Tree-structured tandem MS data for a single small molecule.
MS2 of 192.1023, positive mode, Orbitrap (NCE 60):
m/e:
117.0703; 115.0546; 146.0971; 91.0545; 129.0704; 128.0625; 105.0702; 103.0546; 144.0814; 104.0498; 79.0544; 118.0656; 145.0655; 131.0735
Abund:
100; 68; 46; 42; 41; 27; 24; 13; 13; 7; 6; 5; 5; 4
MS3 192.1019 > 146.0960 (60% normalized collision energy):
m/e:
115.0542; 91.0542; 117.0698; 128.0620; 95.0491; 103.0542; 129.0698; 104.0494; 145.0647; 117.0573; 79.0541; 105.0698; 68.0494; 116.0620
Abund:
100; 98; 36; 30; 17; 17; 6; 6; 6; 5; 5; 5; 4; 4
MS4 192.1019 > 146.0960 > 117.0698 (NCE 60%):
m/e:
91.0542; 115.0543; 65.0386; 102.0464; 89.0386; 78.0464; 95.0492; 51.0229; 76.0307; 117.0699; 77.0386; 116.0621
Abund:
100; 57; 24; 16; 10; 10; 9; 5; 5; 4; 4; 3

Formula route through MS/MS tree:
C11H14NO2+ -(CH2O2)-> C10H12N+ -(CH3N)-> C9H9+
What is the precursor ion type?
[M+H]+
Identify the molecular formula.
C11H13NO2
Structure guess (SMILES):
c1cccc(C2CCNC2C(=O)O)c1
Exam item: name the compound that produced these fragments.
3-phenylpyrrolidine-2-carboxylic Acid
